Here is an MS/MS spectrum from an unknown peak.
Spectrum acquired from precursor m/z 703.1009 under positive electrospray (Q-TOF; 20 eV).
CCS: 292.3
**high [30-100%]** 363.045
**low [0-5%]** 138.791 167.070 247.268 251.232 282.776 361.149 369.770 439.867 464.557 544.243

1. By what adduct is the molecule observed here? [2M+Na]+
2. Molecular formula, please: C14H16N2O4S2
3. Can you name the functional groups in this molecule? amide, sulfonamide, furan, thiophene
4. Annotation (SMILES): CNS(=O)(=O)c1cc(C(=O)N(Cc2ccsc2)C2CC2)co1
